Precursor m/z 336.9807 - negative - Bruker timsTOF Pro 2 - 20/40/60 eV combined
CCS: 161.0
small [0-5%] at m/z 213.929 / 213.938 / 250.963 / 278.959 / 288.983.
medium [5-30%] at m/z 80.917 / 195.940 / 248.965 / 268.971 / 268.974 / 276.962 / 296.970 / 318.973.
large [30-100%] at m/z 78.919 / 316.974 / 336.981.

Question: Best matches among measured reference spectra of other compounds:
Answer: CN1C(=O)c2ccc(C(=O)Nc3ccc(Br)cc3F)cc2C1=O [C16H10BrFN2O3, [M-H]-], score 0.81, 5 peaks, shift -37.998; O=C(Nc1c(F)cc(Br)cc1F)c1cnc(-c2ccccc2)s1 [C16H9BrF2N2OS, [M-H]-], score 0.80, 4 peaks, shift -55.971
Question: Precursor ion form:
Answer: [M-H]-
Question: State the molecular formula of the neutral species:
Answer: C11H10BrF3N2O2
Question: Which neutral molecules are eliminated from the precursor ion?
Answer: FH (hydrogen fluoride) to 316.974
Question: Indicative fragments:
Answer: 78.919 = bromide
Question: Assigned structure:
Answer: CN(CC(F)F)C(=O)C(=O)Nc1cc(Br)ccc1F
